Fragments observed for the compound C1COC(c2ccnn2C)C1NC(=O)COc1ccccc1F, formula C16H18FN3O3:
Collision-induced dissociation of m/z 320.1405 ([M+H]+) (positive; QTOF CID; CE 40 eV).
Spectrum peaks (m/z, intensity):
- Large (over 30%): 95.061; 97.046 [C6H6F+]; 125.041 [C7H6FO+]; 139.075; 151.088
- Medium (5 to 30%): 109.077; 133.077; 138.068; 150.101 [C8H12N3+]; 162.104; 190.099; 191.106
CCS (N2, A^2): 175.6
